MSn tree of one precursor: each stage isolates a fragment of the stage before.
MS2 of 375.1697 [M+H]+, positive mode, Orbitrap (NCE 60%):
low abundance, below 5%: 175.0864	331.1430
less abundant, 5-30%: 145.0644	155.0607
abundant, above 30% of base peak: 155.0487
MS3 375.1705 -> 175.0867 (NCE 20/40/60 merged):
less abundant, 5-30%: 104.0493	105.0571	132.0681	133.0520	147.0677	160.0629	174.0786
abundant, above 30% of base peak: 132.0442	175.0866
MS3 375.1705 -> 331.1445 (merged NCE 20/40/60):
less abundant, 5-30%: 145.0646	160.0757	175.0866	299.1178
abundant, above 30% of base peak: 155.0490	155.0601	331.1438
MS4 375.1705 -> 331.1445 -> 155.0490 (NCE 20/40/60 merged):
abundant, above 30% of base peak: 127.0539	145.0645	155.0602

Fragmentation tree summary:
C23H23N2O3+ -(C13H12O2)-> C10H11N2O+
C23H23N2O3+ -(C2H4O)-> C21H19N2O2+ -(C10H12N2O)-> C11H7O+
1. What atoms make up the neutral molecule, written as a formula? C23H22N2O3
2. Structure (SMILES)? c1(N2CCCCC2=O)ccc(NC(=O)c2cccc3ccccc23)cc1OC
